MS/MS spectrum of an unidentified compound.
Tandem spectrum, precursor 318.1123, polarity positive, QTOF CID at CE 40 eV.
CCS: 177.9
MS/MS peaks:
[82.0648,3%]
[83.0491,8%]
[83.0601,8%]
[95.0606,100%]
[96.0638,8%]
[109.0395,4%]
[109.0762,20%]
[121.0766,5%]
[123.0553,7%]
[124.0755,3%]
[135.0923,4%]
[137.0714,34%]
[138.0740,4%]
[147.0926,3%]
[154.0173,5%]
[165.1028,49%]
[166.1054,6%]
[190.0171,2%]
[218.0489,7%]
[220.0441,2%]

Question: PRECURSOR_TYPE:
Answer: [M+H]+
Question: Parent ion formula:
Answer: C15H17ClN5O+
Question: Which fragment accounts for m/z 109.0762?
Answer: C6H9N2+
Question: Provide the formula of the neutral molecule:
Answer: C15H16ClN5O
Question: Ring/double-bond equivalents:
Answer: 10
Question: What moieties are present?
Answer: nitrile; pyridine; pyrazole; aryl chloride
Question: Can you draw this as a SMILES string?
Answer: Cn1cc(C2OCCCC2Nc2ncc(C#N)cc2Cl)cn1
